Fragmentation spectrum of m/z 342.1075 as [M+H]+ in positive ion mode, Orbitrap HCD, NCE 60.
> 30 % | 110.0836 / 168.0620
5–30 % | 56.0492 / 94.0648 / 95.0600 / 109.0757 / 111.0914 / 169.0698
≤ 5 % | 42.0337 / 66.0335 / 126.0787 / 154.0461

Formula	C15H17F2N3O2S
Fragments	168.0620 C9H8F2N+, 154.0461 C8H6F2N+, 111.0914 C6H11N2+, 110.0836 C6H10N2+, 109.0757 C6H9N2+, 95.0600 C5H7N2+, 94.0648 C6H8N+, 56.0492 C3H6N+
Groups	aniline nitrogen, sulfonamide, benzene ring, pyrazole, aryl fluoride
Name	6,7-difluoro-1-[(1,3,5-trimethyl-1H-pyrazol-4-yl)sulfonyl]-1,2,3,4-tetrahydroquinoline
Smiles	S(=O)(=O)(c1c(C)nn(C)c1C)N1CCCc2cc(F)c(F)cc21
